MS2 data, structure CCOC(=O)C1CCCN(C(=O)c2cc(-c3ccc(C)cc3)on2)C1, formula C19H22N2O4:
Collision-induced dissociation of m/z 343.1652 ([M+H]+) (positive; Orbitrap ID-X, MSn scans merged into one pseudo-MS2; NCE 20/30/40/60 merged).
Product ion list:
      Mass  Rel. Int.
  297.1236      1.000
   94.0650      0.842
  343.1648      0.491
  119.0489      0.408
  204.0655      0.326
   67.0540      0.316
  156.1018      0.199
   84.0805      0.175
